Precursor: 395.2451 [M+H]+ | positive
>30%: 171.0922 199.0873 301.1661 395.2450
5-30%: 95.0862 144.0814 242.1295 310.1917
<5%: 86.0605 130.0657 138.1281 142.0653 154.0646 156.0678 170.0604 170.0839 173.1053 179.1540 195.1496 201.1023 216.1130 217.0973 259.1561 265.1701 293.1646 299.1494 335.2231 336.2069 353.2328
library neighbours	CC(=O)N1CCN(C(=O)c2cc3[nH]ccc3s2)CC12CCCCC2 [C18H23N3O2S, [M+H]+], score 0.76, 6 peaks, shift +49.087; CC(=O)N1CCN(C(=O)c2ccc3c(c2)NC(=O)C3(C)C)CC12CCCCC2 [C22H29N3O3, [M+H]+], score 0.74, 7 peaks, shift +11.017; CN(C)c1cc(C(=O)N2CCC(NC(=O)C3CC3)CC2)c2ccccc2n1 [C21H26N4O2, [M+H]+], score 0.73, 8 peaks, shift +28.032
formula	C23H30N4O2
smiles	CC(=O)N1CCN(C(=O)c2cc(N(C)C)nc3ccccc23)CC12CCCCC2
instrument	Bruker timsTOF Pro 2
collision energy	40 eV
ccs	197.0
